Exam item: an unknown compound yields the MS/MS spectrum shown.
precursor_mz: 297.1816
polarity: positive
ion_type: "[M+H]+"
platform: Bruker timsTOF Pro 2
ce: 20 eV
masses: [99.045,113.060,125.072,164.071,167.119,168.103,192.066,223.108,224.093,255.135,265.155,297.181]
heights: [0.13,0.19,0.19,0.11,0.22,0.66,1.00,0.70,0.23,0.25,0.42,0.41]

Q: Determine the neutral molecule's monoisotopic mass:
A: 296.1736
Q: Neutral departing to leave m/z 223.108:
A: C4H10O
Q: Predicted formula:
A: C15H24N2O4
Q: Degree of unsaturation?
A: 5
Q: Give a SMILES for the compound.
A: COC(=O)C1(CNC(=O)C2(C(=O)N(C)C(C)C)CC2)CC1
